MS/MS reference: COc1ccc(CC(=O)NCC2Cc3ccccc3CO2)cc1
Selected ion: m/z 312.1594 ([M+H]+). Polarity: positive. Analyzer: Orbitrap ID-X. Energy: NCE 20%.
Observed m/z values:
over 30%: [164.1071 312.1599]
5 to 30%: [121.0649 129.0699 146.0966 294.1496]
up to 5%: [105.0699 119.0856 147.0806 150.0914]
